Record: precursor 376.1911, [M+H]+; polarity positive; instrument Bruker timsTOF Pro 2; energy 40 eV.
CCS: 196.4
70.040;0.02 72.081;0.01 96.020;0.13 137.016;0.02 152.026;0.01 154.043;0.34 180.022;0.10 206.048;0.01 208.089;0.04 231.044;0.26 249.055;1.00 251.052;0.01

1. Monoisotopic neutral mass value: 375.1826
2. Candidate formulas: C15H27FN5O3P (+0.7 ppm), C13H28ClF2N5O3 (-2.8 ppm), C19H26ClN5O (+3.3 ppm); 64 CHNOPSFCl formulas within 10 ppm
3. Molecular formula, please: C19H26ClN5O
4. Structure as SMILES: CC(C)(C)n1cnc(C(=O)NCC(c2cccc(Cl)c2)N2CCCC2)n1
